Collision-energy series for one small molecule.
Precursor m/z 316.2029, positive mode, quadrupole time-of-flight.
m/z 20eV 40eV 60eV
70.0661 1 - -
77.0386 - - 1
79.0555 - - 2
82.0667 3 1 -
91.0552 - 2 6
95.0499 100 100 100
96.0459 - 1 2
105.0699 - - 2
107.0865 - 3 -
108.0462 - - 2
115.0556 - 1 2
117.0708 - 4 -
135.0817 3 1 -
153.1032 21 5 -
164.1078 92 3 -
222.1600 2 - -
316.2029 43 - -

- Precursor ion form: [M+H]+
- Composition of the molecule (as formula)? C18H25N3O2
- Deduced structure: Cc1ccoc1CN1CCC(Oc2ccnc(CN(C)C)c2)C1
- Best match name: dimethyl({[4-({1-[(3-methylfuran-2-yl)methyl]pyrrolidin-3-yl}oxy)pyridin-2-yl]methyl})amine
